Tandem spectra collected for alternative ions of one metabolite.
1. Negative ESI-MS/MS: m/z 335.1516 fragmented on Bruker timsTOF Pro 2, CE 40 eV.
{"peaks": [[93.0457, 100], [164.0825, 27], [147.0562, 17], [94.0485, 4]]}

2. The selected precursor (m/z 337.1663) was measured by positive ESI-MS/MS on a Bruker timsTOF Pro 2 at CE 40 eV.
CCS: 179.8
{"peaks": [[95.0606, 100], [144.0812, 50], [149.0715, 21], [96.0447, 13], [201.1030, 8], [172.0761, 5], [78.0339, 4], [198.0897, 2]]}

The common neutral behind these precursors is 336.1589 from 335.1516 as [M-H]-; 336.1590 from 337.1663 as [M+H]+.
Predicted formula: C19H20N4O2
Major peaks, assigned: from the [M-H]- precursor, 164.0825 C8H10N3O-, 147.0562 C8H7N2O-, 93.0457 C5H5N2-
SMILES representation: Cc1cn(CC(=O)NCCC(=O)Nc2ccncc2)c2ccccc12
